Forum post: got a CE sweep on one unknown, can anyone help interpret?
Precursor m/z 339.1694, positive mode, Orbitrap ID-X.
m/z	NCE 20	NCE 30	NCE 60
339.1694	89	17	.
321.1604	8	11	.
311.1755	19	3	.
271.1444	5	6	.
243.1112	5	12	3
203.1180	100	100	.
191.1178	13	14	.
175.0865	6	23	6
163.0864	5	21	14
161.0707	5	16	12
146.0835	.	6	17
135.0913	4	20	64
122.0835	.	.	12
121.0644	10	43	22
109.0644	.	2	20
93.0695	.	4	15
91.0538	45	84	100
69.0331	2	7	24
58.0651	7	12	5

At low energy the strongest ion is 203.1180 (C12H15N2O+), but at high energy 91.0538 (C7H7+) outgrows it.
Which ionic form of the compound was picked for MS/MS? [M+H]+
Label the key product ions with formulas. 321.1604 C20H21N2O2+, 311.1755 C19H23N2O2+, 203.1180 C12H15N2O+, 191.1178 C11H15N2O+, 175.0865 C10H11N2O+, 163.0864 C9H11N2O+, 161.0707 C9H9N2O+, 146.0835 C9H10N2+
What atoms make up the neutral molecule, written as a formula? C20H22N2O3
Compound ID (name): N-(2-methyl-3-{[(3-methylphenoxy)acetyl]amino}phenyl)cyclopropanecarboxamide
Q: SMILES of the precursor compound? Cc1cccc(OCC(=O)Nc2cccc(NC(=O)C3CC3)c2C)c1
